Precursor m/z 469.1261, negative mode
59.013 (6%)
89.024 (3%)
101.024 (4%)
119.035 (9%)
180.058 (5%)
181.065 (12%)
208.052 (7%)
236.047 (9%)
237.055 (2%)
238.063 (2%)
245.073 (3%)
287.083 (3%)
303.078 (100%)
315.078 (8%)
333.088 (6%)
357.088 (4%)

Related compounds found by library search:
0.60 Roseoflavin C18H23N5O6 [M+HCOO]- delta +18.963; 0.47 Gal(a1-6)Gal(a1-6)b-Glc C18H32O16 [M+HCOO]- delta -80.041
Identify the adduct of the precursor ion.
[M+HCOO]-
State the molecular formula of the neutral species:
C21H25ClO7
Major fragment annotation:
303.078 C17H16ClO3-, 181.065 C13H9O-, 119.035 C4H7O4-
Which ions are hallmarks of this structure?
59.013 = acetate or sugar cross-ring ion
Library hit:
Dapagliflozin impurity
Annotation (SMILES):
CCOc1ccc(Cc2cc(C3(O)OC(CO)C(O)C(O)C3O)ccc2Cl)cc1
Instrument:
Orbitrap ID-X, MSn scans merged into one pseudo-MS2
Energy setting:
NCE 15/20/40/60 merged
